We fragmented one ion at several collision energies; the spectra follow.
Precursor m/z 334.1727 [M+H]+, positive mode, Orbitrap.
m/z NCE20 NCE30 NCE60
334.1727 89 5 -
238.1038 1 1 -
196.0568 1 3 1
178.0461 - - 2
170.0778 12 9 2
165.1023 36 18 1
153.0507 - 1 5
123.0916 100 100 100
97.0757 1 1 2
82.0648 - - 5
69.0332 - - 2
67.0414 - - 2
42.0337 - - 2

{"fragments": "170.0778 C9H10F2N+, 165.1023 C9H13N2O+, 123.0916 C7H11N2+", "formula": "C18H21F2N3O", "smiles": "Cc1n[nH]c(C)c1C(C)CC(=O)N1CCc2c(F)ccc(F)c2C1"}
